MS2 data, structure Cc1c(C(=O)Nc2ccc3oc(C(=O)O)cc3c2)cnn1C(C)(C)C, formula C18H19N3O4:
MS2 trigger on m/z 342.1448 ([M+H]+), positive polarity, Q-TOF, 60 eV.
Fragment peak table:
109.040 100 C5H5N2O+
106.066 18 C7H8N+
176.035 18 C9H6NO3+
228.030 9
200.035 9
83.061 8 C4H7N2+
132.045 6 C8H6NO+
133.053 6 C8H7NO+
161.024 5 C9H5O3+
94.066 5
134.060 5 C8H8NO+
189.030 5
Collision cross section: 190.4
